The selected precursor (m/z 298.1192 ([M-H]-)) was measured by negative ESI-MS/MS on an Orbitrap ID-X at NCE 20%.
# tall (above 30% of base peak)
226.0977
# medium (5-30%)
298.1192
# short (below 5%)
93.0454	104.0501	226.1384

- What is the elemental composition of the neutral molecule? C16H17N3O3
- Report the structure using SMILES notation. Cc1cc(C(=O)N(CCC(=O)O)Cc2ccccc2)ncn1
